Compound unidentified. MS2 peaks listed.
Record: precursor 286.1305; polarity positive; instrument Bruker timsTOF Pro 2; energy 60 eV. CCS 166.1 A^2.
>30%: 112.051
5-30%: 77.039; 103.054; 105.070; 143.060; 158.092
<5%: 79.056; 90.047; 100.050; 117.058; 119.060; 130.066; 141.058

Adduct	[M+H]+
Formula	C14H15N5O2
Smiles	o1nc(-c2ccc(CC)cc2)nc1Cn1ncn(C)c1=O
Name	1-{[3-(4-ethylphenyl)-1,2,4-oxadiazol-5-yl]methyl}-4-methyl-4,5-dihydro-1H-1,2,4-triazol-5-one
